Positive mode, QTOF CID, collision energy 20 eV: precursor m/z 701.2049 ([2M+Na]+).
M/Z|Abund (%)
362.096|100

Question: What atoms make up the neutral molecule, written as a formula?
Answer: C15H21N3O2S2
